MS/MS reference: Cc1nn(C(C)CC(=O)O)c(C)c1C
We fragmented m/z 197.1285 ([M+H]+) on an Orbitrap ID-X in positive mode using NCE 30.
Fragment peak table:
43.018 = 3 (C2H3O+) | 69.033 = 18 (C4H5O+) | 87.044 = 3 (C4H7O2+)
111.092 = 100 (C6H11N2+) | 137.107 = 18 (C8H13N2+) | 151.123 = 8 (C9H15N2+)
179.118 = 13 (C10H15N2O+) | 197.128 = 14 (C10H17N2O2+)
